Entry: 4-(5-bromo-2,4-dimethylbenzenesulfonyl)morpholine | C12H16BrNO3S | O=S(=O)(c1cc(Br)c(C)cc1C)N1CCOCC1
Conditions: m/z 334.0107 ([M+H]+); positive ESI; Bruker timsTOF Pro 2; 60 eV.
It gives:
77.039 / 351 "C6H5+"
78.047 / 679
86.060 / 118 "C4H8NO+"
102.046 / 57 "C8H6+"
103.054 / 866 "C8H7+"
104.062 / 999 "C8H8+"
182.984 / 47
184.979 / 88
CCS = 161.9
